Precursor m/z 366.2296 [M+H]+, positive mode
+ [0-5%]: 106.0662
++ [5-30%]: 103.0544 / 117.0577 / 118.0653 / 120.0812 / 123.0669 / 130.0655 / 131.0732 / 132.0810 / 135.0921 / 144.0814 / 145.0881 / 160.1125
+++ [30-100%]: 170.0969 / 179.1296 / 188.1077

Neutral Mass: 365.2216
Candidate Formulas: C21H27N5O (+2.1 ppm), C13H31N7O3S (+3.9 ppm), C16H27F4N5 (+5.7 ppm), C18H33F2NO2S (+6.3 ppm); 24 CHNOPSFCl formulas within 10 ppm
Formula: C21H27N5O
Fragments: 188.1077 C12H14NO+; 179.1296 C9H15N4+; 170.0969 C12H12N+
Rdbe: 11
Smiles: CC(Nc1cc(N2CCCCC2)ncn1)c1cccc(N2CCCC2=O)c1
Instrument: Bruker timsTOF Pro 2
Collision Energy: 60 eV
Ccs: 192.7
